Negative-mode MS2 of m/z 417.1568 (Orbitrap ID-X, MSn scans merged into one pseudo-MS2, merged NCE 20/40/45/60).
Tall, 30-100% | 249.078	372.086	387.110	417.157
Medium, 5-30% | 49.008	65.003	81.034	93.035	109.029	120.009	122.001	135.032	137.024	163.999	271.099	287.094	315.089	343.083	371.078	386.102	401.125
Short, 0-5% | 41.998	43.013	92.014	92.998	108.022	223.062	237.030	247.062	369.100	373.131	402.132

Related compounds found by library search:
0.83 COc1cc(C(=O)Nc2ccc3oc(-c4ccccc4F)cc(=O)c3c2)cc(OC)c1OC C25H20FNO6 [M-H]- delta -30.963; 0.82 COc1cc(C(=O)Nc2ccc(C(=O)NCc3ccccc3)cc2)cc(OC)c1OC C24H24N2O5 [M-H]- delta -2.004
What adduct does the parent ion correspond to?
[M-H]-
Proposed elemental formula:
C23H22N4O4
Major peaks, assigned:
402.132 C22H18N4O4-, 401.125 C22H17N4O4-, 387.110 C21H15N4O4-, 386.102 C21H14N4O4-, 373.131 C21H17N4O3-, 369.100 C21H13N4O3-, 249.078 C14H9N4O-, 41.998 CNO-
From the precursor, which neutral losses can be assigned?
CH3 (a methyl radical) to 402.132
Structure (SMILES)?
COc1cc(C(=O)Nc2ccc(-c3cn4ccc(C)nc4n3)cc2)cc(OC)c1OC
